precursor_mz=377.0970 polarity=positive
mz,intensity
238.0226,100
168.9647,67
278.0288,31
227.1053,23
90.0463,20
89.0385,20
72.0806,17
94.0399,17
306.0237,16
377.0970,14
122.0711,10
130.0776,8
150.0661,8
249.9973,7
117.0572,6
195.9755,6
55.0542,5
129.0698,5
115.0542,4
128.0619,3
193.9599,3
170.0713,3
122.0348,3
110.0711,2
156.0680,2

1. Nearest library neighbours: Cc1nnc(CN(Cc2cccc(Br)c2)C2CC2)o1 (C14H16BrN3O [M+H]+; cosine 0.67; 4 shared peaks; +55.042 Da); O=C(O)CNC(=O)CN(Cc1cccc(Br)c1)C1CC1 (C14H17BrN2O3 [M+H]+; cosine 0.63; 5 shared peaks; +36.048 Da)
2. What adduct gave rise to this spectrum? [M+H]+
3. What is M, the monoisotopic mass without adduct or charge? 376.0899
4. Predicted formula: C17H21BrN4O
5. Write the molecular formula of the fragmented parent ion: C17H22BrN4O+
6. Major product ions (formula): 278.0288 C12H13BrN3+; 238.0226 C11H13BrN+; 227.1053 C13H13N3O+; 168.9647 C7H6Br+; 72.0806 C4H10N+
7. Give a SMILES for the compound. CCn1cc(NC(=O)C(c2ccc(Br)cc2)N2CCCC2)cn1
8. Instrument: Orbitrap ID-X, MSn scans merged into one pseudo-MS2
9. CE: NCE 20/30/40/60 merged
